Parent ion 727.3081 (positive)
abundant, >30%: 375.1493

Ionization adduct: [2M+Na]+
Theoretical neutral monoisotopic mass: 352.1598
Which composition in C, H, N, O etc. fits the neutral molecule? C18H22F2N2O3
MS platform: Bruker timsTOF Pro 2
Collision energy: stepped 20/40/60 eV
Collision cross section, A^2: 259.8
